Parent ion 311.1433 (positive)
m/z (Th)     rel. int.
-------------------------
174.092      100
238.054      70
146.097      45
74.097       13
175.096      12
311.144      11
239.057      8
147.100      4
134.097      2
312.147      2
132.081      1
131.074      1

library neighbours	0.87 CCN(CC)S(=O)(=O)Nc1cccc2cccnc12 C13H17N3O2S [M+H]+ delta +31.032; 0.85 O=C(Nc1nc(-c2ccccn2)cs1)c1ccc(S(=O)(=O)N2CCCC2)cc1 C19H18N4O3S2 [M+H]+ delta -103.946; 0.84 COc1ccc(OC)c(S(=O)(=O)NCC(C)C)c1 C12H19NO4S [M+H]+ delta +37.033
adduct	[M+H]+
neutral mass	310.1351
candidate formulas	C15H19F5O (+1.3 ppm), C10H17F3N6O2 (-1.6 ppm), C15H22N2O3S (+2.9 ppm), C7H18F4N6O3 (-5.2 ppm), C15H22F4S (-5.8 ppm); 35 CHNOPSFCl formulas within 10 ppm
formula	C15H22N2O3S
neutral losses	C4H11N (diethylamine) to 238.054
rdbe	6
smiles	C1Cc2ccc(C)cc2N1C(=O)CS(=O)(=O)N(CC)CC
instrument	Bruker timsTOF Pro 2
collision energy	20 eV
ccs	172.5
